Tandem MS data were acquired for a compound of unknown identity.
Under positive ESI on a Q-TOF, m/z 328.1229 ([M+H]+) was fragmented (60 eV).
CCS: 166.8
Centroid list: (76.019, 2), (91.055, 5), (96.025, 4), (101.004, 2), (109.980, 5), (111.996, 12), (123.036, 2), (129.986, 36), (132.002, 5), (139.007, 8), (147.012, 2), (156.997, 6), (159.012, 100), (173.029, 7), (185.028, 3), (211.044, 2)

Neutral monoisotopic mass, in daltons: 327.1150
Top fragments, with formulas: 173.029 C7H7ClFN2+; 159.012 C6H5ClFN2+; 129.986 C5H2ClFN+
Assign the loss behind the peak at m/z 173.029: C8H13NO2
What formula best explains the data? C15H19ClFN3O2
Sum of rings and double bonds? 7
Resolved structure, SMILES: NC(=O)C1CCC(C2CCN(c3ncc(Cl)cc3F)CC2)O1
Library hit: (2R,5S)-5-[1-(5-chloro-3-fluoropyridin-2-yl)piperidin-4-yl]oxolane-2-carboxamide
